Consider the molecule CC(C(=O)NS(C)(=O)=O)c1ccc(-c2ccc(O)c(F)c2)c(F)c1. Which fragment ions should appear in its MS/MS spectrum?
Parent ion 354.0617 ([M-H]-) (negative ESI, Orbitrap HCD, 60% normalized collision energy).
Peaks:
41.9981:10 CNO-
93.9965:10 CH4NO2S-
185.0771:17 C13H10F-
193.0660:8 C14H9O-
203.0880:27
211.0569:16 C14H8FO-
213.0724:100 C14H10FO-
231.0630:31 C14H9F2O-
233.0786:20 C14H11F2O-
